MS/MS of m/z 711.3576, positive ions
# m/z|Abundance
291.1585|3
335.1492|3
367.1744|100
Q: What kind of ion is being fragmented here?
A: [2M+Na]+
Q: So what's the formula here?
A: C18H24N4O3
Q: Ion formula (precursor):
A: C36H48N8NaO6+
Q: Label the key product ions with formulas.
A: 367.1744 C18H24N4NaO3+, 291.1585 C16H20N4Na+
Q: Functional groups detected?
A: ester, amide, methoxy, pyridine, pyrazole
Q: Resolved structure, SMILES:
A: CCC(CC)n1ncc(C(=O)NC(C(=O)OC)c2ccccn2)c1C
Q: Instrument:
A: Bruker timsTOF Pro 2
Q: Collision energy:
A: 20/40/60 eV combined
Q: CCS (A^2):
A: 274.1
